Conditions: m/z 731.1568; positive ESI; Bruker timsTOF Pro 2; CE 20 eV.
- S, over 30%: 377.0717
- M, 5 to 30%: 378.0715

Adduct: [2M+Na]+
Formula: C16H13F3N2O4
